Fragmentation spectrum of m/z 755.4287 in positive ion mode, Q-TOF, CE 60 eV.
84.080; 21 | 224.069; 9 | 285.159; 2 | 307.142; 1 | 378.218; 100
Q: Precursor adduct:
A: [2M+H]+
Q: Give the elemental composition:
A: C23H27N3O2
Q: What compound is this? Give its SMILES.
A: O=C(Nc1ccccc1)c1cccc(C(=O)N2CCC(CN3CCCC3)C2)c1
